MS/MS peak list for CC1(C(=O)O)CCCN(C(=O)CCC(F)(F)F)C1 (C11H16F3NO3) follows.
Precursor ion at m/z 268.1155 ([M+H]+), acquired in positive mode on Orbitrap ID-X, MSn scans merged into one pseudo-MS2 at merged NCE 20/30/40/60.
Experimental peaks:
98.0963 ... 100
222.1100 ... 75
70.0650 ... 37
268.1156 ... 14
77.0196 ... 10
82.0651 ... 5
56.0494 ... 5
125.0207 ... 5
41.0386 ... 4
68.0494 ... 4
250.1048 ... 4
69.0697 ... 3
42.0339 ... 3
83.0729 ... 3
